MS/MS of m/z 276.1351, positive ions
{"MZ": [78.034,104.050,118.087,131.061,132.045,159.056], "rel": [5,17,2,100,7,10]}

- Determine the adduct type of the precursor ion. [M+H]+
- Formulas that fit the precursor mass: C14H17N3O3 (+3.0 ppm), C12H14FN7 (-6.0 ppm), C8H18N7O2P (+6.8 ppm); 17 CHNOPSFCl formulas within 10 ppm
- Formula: C14H17N3O3
- Determine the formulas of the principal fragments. 159.056 C9H7N2O+, 131.061 C8H7N2+, 78.034 C5H4N+
- What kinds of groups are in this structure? amide, alcohol, pyridine, morpholine, pyrazole
- Compound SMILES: O=C(Cc1cnn2ccccc12)N1CCOC(CO)C1
- Instrument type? Bruker timsTOF Pro 2
- Energy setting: 40 eV
- Collision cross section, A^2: 166.6
